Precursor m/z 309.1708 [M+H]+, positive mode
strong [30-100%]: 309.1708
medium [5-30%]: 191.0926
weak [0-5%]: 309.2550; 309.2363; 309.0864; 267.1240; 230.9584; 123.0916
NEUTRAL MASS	308.1637
FORMULA	C18H20N4O
RDBE	11
GROUPS	benzene ring, imidazole
SMILES	CC(Cc1noc(-c2cnc3n2CCCC3)n1)c1ccccc1
INSTRUMENT	Orbitrap ID-X
COLLISION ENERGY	15% (normalized)
